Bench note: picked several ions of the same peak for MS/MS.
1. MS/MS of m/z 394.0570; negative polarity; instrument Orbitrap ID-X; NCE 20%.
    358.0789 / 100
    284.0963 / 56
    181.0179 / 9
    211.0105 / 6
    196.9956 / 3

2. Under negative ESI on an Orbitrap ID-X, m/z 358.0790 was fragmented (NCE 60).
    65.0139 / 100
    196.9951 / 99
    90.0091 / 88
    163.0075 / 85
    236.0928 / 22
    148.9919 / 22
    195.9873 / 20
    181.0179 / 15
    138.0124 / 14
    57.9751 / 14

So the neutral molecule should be 359.0876 from 394.0570 as [M+Cl]-; 359.0863 from 358.0790 as [M-H]-.
Q: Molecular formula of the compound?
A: C16H17N5OS2
Q: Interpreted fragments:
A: from the [M-H]- precursor, 196.9951 C6H5N4S2-, 163.0075 C6H3N4S-, 148.9919 C5HN4S-, 138.0124 C5H4N3S-, 57.9751 CNS-
Q: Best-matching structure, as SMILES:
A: CSc1nc(N)nc(SCC(=O)Nc2c(C)cccc2C)c1C#N
Q: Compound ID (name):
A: 2-{[2-amino-5-cyano-6-(methylsulfanyl)-4-pyrimidinyl]sulfanyl}-N-(2,6-dimethylphenyl)acetamide
